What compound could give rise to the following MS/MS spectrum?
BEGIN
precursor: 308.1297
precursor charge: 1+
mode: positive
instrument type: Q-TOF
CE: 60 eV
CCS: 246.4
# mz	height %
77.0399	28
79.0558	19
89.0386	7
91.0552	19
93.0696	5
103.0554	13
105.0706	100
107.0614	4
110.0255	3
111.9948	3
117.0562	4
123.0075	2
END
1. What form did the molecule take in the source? [M+Na]+
2. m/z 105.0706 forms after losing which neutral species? C6H14NNaO3S
3. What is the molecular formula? C14H23NO3S
4. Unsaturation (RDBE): 4
5. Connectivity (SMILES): CCC(NS(=O)(=O)CC(C)OC)c1ccc(C)cc1
